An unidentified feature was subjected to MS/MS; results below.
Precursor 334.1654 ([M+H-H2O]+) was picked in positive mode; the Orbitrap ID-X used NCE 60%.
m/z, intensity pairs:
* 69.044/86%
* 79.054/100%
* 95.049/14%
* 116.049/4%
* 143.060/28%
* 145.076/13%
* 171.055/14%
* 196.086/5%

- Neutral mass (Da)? 351.1695
- Peak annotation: 143.060 C9H7N2+, 79.054 C6H7+, 69.044 C3H5N2+
- Best-fit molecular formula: C19H21N5O2
- Compute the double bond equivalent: 12
- Structure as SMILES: O=C(NC1CC(Cn2cccn2)CC1O)c1cccc(-c2ccn[nH]2)c1
